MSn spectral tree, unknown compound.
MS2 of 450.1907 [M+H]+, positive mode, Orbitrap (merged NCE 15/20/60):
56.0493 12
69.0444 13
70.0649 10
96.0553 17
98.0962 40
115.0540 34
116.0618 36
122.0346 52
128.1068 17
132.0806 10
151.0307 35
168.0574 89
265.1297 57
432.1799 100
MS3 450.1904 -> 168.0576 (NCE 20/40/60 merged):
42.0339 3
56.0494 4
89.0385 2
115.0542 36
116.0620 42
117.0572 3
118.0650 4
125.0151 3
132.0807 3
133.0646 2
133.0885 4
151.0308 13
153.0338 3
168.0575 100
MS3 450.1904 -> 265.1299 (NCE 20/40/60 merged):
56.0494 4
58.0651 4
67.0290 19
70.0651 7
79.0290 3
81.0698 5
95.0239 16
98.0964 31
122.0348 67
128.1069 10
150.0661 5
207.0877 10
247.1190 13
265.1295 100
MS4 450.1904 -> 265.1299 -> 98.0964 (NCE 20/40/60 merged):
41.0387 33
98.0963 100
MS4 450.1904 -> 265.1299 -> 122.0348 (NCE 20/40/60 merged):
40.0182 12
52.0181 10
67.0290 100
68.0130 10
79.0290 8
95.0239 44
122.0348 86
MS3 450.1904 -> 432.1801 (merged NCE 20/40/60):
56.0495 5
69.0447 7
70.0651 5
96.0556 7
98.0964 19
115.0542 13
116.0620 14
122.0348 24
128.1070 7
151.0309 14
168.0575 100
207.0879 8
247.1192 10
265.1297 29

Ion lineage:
C21H29ClN5O4+ -(C12H18N4O4)-> C9H11ClN+
C21H29ClN5O4+ -(C9H12ClNO)-> C12H17N4O3+ -(C6H5N3O3)-> C6H12N+
C21H29ClN5O4+ -(C9H12ClNO)-> C12H17N4O3+ -(C7H13NO2)-> C5H4N3O+
C21H29ClN5O4+ -(H2O)-> C21H27ClN5O3+
1. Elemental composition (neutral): C21H28ClN5O4
2. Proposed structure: C1C(C)OC(C)CN1C(=O)Cn1cc(NC(=O)NCC(C)(O)c2cccc(Cl)c2)cn1
